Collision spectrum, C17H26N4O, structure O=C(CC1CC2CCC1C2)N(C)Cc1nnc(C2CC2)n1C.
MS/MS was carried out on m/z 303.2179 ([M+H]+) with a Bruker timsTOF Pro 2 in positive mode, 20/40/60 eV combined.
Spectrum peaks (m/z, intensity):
67.055=0.03 95.086=0.04 109.102=0.07 124.087=0.51 136.087=0.08 167.130=0.34 303.219=1.00
CCS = 179.4
